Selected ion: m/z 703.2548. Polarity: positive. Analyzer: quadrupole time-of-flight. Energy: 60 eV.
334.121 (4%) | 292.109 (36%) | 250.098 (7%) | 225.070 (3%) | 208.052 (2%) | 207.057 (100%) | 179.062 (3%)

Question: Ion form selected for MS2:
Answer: [2M+H]+
Question: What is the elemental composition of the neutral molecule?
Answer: C16H18FN3O5
Question: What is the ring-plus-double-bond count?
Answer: 9
Question: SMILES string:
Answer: O=C(O)CC1COCCN1C(=O)c1cc(N2CCNC2=O)ccc1F
Question: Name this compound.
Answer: 2-{4-[2-fluoro-5-(2-oxoimidazolidin-1-yl)benzoyl]morpholin-3-yl}acetic acid
